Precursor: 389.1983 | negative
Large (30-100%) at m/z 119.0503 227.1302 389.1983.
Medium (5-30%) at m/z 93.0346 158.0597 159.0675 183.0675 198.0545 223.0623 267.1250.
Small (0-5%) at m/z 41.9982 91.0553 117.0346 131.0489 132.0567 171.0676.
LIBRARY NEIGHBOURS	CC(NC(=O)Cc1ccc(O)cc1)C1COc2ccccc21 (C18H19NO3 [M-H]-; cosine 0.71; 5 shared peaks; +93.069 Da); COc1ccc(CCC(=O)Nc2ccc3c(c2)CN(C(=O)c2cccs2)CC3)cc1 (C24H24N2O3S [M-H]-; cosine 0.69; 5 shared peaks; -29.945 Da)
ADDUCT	[M-H]-
FORMULA	C23H26N4O2
PRECURSOR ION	C23H25N4O2-
FRAGMENTS	267.1250 C15H15N4O-; 227.1302 C13H15N4-; 158.0597 C8H6N4-; 119.0503 C8H7O-; 93.0346 C6H5O-
NAME	3-(4-METHOXYPHENYL)-N-[4-(PIPERIDIN-1-YL)QUINAZOLIN-6-YL]PROPANAMIDE
SMILES	COc1ccc(CCC(=O)Nc2ccc3ncnc(N4CCCCC4)c3c2)cc1
INSTRUMENT	Orbitrap ID-X, MSn scans merged into one pseudo-MS2
COLLISION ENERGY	stepped or merged NCE 20/40/60
